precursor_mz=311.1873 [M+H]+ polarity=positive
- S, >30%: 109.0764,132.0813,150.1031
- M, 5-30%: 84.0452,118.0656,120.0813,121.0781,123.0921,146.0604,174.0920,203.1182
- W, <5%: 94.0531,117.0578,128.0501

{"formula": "C18H22N4O", "smiles": "C(CN1CCc2c(ncn2C)C1)C(=O)N1CCc2ccccc21", "instrument": "Bruker timsTOF Pro 2", "collision_energy": "40 eV", "ccs": "179.8"}
